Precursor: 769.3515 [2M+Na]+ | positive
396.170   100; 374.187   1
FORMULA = C20H24FN3O3
PRECURSOR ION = C40H48F2N6NaO6+
INSTRUMENT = Bruker timsTOF Pro 2
COLLISION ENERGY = 40 eV
CCS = 276.6
